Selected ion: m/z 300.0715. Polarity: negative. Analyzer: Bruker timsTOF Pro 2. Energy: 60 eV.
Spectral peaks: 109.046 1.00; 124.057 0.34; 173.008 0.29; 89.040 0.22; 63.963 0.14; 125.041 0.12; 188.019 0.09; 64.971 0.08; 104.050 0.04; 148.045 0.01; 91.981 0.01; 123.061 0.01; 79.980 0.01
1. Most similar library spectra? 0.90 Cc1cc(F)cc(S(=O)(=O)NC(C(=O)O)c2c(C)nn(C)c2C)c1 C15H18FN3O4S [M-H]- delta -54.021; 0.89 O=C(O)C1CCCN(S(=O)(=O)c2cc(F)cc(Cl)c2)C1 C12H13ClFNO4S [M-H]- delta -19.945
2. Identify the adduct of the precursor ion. [M-H]-
3. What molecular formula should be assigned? C13H16FNO4S
4. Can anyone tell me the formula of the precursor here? C13H15FNO4S-
5. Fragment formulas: 188.019 C7H7FNO2S-, 173.008 C7H6FO2S-, 109.046 C7H6F-, 89.040 C7H5-, 64.971 HO2S-, 63.963 O2S-
6. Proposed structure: Cc1cc(F)cc(S(=O)(=O)N2CCCC(C(=O)O)C2)c1
